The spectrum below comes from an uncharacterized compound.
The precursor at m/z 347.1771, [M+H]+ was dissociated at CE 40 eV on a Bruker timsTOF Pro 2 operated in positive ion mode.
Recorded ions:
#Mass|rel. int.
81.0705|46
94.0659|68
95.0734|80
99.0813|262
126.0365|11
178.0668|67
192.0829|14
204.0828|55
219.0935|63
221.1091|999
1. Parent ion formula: C19H24FN2O3+
2. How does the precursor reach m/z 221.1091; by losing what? C7H10O2
3. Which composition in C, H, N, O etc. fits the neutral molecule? C19H23FN2O3
4. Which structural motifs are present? amide, benzene ring, piperidine, aryl fluoride
5. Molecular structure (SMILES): CC1COCCC1C(=O)N1CCC(c2noc3cc(F)ccc23)CC1
